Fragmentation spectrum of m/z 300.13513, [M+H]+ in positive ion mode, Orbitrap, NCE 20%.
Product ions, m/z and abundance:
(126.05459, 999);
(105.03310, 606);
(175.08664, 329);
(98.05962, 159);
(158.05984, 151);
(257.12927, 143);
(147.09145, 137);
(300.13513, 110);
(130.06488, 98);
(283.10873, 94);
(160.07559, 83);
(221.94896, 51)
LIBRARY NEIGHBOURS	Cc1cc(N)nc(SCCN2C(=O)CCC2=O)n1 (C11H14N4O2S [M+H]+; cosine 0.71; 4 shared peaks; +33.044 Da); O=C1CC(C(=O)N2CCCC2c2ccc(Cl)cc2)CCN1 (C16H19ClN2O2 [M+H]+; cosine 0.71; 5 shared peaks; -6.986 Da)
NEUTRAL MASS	299.1270
FORMULA	C16H17N3O3
FRAGMENTS	283.10873 C16H15N2O3+; 257.12927 C15H17N2O2+; 175.08664 C10H11N2O+; 158.05984 C10H8NO+; 147.09145 C9H11N2+; 130.06488 C9H8N+; 126.05459 C6H8NO2+; 98.05962 C5H8NO+
NEUTRAL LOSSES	H3N (ammonia) to 283.10873, CHNO (isocyanic acid) to 257.12927
SMILES	Cc1noc(-c2ccccc2)c1NC(=O)C1CCNC(=O)C1
